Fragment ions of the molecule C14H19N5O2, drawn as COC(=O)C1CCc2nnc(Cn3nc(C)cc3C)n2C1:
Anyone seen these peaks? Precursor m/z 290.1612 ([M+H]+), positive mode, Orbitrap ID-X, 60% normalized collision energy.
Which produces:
abundant [>30%]: m/z 109.0758 [C6H9N2+] 122.0711 [C6H8N3+] 134.0712 [C7H8N3+]
less abundant [5-30%]: m/z 55.0176 [C3H3O+] 68.0491 82.0649 93.0445 [C5H5N2+] 95.0601 [C5H7N2+] 96.0442 135.0789 [C7H9N3+] 150.0662 [C7H8N3O+] 182.0927 [C8H12N3O2+]
